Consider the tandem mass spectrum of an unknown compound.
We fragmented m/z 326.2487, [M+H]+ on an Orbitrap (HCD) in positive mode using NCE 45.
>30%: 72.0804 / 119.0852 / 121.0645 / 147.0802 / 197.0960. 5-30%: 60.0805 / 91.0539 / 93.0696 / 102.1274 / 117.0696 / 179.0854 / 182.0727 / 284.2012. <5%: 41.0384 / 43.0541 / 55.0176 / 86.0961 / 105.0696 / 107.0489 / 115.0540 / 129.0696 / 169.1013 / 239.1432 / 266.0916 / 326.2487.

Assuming [M+H]+, subtracting the adduct gives 326.2487 - 1.0073 = 325.2414 Da for the neutral.
At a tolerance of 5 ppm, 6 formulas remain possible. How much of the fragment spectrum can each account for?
C19H32FNO2 -0.9 ppm, 48%
C14H33ClFN5 +1.8 ppm, 57%
C22H31NO +2.6 ppm, 98%
C12H29F2N7O +3.9 ppm, 37%
The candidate C22H31NO wins on explained fragment intensity; error +2.6 ppm, RDBE 8.
Product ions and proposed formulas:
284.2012 C19H26NO+, loss of propene (C3H6)
197.0960 C14H13O+, loss of C8H19N
147.0802 C10H11O+, loss of C12H21N
121.0645 C8H9O+, loss of C14H23N
119.0852 C9H11+, loss of C13H21NO
117.0696 C9H9+, loss of C13H23NO
91.0539 C7H7+, loss of C15H25NO; benzyl/tropylium
72.0804 C4H10N+, loss of C18H22O
60.0805 C3H10N+, loss of C19H22O
Rough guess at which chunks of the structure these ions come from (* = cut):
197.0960 *C(c1ccccc1)c1cc(C)ccc1O
147.0802 *CCC(*)c1cc(C)ccc1O
121.0645 *C(*)c1cc(C)ccc1O
119.0852 *CCC(*)c1ccccc1
Based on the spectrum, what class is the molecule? Diphenylmethanes
What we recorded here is tolterodine, with formula C22H31NO and SMILES Cc1ccc(O)c(C(CCN(C(C)C)C(C)C)c2ccccc2)c1.
